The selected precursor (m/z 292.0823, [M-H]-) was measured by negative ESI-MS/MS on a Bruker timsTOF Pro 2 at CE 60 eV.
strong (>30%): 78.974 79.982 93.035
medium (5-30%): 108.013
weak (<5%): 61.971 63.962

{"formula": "C12H17F2NO3S", "precursor_ion": "C12H16F2NO3S-", "fragments": "108.013 C2H6NO2S-; 93.035 C6H5O-; 79.982 H2NO2S-; 78.974 HNO2S-; 61.971 NOS-", "smiles": "CCC(NS(=O)(=O)CC)c1ccccc1OC(F)F"}
